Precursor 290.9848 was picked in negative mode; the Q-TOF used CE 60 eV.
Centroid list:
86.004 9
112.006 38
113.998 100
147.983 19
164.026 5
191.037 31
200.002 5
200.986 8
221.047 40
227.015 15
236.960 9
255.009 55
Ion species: [M-H]-
Key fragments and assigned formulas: 255.009 C12H4ClN4O-; 221.047 C12H5N4O-; 191.037 C11H3N4-
Label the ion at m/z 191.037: C11H3N4-
Empirical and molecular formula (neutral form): C12H6Cl2N4O
What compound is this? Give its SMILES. O=c1[nH]c(-c2ccncn2)nc2cc(Cl)c(Cl)cc12
